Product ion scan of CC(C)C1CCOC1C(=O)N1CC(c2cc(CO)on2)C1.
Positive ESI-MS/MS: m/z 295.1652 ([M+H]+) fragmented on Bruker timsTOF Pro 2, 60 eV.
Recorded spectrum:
83.0856; 1000 / 95.0862; 421 / 67.0541; 408 / 126.0550; 293 / 71.0498; 210 / 69.0704; 151 / 82.0268; 112 / 146.0859; 98
CCS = 168.0
